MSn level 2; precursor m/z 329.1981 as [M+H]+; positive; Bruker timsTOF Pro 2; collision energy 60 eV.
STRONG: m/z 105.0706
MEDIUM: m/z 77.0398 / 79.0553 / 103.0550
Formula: C18H24N4O2
Smiles: Cc1cccc(CN2CCN(C(=O)Nc3c(C)noc3C)CC2)c1
Name: N-(3,5-dimethyl-1,2-oxazol-4-yl)-4-[(3-methylphenyl)methyl]piperazine-1-carboxamide
